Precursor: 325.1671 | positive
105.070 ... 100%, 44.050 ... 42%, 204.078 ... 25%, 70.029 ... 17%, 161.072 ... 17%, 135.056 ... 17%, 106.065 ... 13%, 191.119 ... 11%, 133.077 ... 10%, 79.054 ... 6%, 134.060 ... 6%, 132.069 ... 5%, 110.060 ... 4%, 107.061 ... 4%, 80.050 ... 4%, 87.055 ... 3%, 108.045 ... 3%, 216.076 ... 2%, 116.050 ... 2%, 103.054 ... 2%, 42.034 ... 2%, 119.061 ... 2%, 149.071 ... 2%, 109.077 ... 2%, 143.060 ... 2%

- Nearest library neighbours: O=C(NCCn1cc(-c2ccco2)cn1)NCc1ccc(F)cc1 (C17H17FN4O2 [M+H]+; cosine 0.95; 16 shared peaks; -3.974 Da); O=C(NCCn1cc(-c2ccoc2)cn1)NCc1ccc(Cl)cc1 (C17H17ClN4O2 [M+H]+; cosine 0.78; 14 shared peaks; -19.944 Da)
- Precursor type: [M+H]+
- Formulas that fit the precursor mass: C17H25ClN2O2 (-2.0 ppm), C9H22FN8O2P (+3.4 ppm), C18H20N4O2 (+3.7 ppm), C13H26FN2O4P (-4.9 ppm); 16 CHNOPSFCl formulas within 5 ppm
- So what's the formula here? C18H20N4O2
- Assign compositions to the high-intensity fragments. 204.078 C10H10N3O2+; 191.119 C11H15N2O+; 161.072 C9H9N2O+; 135.056 C7H7N2O+; 133.077 C8H9N2+; 105.070 C8H9+; 70.029 C3H4NO+; 44.050 C2H6N+
- Candidate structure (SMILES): O=C(NCCc1ccccc1)NCCn1cc(-c2ccco2)cn1
- Which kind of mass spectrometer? Orbitrap ID-X
- Energy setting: 60% (normalized)
